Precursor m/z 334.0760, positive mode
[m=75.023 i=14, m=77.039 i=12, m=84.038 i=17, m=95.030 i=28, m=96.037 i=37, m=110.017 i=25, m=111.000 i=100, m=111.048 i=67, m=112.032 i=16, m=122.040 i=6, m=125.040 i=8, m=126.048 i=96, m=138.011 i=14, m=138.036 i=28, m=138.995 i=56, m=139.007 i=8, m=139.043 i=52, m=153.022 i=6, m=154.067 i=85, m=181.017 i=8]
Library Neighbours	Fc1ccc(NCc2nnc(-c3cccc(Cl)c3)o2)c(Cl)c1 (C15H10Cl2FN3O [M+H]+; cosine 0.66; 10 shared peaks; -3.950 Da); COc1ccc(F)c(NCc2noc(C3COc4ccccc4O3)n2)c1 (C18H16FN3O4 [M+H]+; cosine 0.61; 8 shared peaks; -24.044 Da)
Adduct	[M+H]+
Formula	C16H13ClFN3O2
Fragments	154.067 C8H9FNO+; 138.036 C7H5FNO+; 111.048 C6H6FN+; 111.000 C6H4Cl+; 96.037 C6H5F+; 95.030 C6H4F+; 84.038 C5H5F+; 75.023 C6H3+
Smiles	COc1cc(F)cc(NCc2nnc(-c3ccc(Cl)cc3)o2)c1
Name	N-{[5-(4-chlorophenyl)-1,3,4-oxadiazol-2-yl]methyl}-3-fluoro-5-methoxyaniline
Instrument	Bruker timsTOF Pro 2
Collision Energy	60 eV
Ccs	181.7
